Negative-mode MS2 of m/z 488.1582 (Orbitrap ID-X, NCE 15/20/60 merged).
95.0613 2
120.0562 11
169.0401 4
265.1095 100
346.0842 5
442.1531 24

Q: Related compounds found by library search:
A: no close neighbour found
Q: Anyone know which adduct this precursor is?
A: [M+HCOO]-
Q: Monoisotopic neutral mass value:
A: 443.1594
Q: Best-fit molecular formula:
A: C24H21N5O4
Q: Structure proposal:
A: Cc1cc(C)n(-c2nc(-c3ccccc3)cc(=O)n2CC(=O)Nc2ccc3c(c2)OCO3)n1
